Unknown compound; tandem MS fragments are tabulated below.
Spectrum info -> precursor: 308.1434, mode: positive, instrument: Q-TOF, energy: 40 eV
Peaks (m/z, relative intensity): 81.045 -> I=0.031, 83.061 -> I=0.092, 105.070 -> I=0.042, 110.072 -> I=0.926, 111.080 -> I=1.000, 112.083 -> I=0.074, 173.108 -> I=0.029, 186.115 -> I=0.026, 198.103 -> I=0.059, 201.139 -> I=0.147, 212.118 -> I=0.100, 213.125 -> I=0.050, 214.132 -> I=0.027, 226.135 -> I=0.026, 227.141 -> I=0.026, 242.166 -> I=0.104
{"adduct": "[M+H]+", "formula": "C15H21N3O2S", "smiles": "CCc1ccc(S(=O)(=O)Nc2cc(C)n(C)n2)cc1CC"}
